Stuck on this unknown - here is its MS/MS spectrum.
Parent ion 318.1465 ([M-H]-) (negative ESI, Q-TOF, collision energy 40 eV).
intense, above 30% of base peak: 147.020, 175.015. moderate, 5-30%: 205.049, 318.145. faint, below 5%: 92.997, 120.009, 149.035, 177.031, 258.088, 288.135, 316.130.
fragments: 288.135 C15H18N3O3-, 258.088 C13H12N3O3-, 175.015 C8H3N2O3-, 149.035 C7H5N2O2-, 147.020 C7H3N2O2-
formula: C16H21N3O4
groups: amide; alcohol; pyrrolidine; furan; pyrimidine
name: 5-[3-(hydroxymethyl)-3-propylpyrrolidine-1-carbonyl]-6-methyl-3H,4H-furo[2,3-d]pyrimidin-4-one
smiles: [nH]1cnc2oc(C)c(C(=O)N3CCC(CO)(CCC)C3)c2c1=O
